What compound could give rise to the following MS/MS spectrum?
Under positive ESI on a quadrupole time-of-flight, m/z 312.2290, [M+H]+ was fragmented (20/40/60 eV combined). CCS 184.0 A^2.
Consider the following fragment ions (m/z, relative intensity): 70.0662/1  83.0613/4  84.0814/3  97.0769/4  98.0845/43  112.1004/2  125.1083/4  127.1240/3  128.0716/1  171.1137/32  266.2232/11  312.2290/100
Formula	C16H29N3O3
Smiles	CC1CCCC(NC(=O)CN2CCN(C(C)C(=O)O)CC2)C1
